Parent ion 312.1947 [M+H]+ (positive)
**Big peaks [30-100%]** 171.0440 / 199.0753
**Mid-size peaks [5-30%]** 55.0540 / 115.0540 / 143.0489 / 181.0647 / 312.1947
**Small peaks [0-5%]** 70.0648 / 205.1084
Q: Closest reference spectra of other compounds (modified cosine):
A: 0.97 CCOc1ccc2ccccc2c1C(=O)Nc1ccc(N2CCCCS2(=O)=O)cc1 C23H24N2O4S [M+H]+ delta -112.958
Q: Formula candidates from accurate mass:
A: C15H25F4NO (+0.6 ppm), C15H26ClN5 (-0.8 ppm), C12H29N3O4S (-1.5 ppm), C10H23F2N7O2 (-2.3 ppm), C20H25NO2 (-3.6 ppm); 12 CHNOPSFCl formulas within 5 ppm
Q: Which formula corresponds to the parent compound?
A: C20H25NO2
Q: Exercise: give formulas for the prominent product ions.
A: 199.0753 C13H11O2+; 171.0440 C11H7O2+; 143.0489 C10H7O+
Q: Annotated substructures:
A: amide, benzene ring
Q: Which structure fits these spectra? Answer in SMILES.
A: N(C(=O)c1c(OCC)ccc2ccccc12)C1CCCCCC1
Q: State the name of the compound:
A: N-cycloheptyl-2-ethoxy-1-naphthamide
Q: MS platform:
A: Orbitrap ID-X
Q: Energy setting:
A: stepped or merged NCE 20/30/60
